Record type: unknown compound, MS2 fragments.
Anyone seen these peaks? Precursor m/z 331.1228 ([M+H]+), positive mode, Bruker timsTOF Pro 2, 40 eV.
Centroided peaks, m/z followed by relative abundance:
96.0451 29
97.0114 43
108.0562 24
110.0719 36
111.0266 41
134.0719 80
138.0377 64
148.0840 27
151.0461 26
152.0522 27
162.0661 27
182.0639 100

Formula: C16H18N4O2S
Smiles: Cn1cc(-c2cc(CN3CCOC(c4ccsc4)C3)on2)cn1
